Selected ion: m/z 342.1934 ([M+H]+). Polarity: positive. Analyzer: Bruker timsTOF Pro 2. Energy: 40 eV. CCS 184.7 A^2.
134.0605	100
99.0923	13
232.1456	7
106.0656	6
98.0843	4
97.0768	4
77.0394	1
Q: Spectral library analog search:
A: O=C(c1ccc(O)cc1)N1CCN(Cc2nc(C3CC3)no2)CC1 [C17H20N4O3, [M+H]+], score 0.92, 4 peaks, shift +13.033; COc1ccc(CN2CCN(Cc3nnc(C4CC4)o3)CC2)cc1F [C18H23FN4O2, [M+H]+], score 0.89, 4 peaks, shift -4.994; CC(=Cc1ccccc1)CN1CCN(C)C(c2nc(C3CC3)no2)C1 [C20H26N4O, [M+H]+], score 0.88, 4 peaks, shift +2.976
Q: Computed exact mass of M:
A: 341.1852
Q: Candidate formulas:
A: C9H25FN9O2P (+2.5 ppm), C18H23N5O2 (+2.8 ppm), C13H29FN3O4P (-5.4 ppm); 32 CHNOPSFCl formulas within 10 ppm
Q: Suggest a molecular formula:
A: C18H23N5O2
Q: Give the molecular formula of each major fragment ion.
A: 232.1456 C13H18N3O+, 134.0605 C8H8NO+, 99.0923 C5H11N2+
Q: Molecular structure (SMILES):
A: Cc1cnccc1CC(=O)N1CCN(C)C(c2nc(C3CC3)no2)C1
Q: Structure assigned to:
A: 1-[3-(3-cyclopropyl-1,2,4-oxadiazol-5-yl)-4-methylpiperazin-1-yl]-2-(3-methylpyridin-4-yl)ethan-1-one
